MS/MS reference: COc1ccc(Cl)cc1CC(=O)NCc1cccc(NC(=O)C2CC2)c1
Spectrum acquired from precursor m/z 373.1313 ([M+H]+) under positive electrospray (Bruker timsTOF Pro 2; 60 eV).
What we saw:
77.0391  0.25 C6H5+
91.0546  0.54 C7H7+
104.0494  0.21 C7H6N+
106.0657  0.84 C7H8N+
117.0591  0.34 C8H7N+
118.0655  0.22 C8H8N+
125.0160  0.50 C7H6Cl+
128.0576  0.25
129.0701  0.24
130.0656  0.43 C9H8N+
131.0733  0.72 C9H9N+
132.0448  0.99 C8H6NO+
132.0809  0.23 C9H10N+
146.0605  1.00 C9H8NO+
146.0970  0.20 C10H12N+
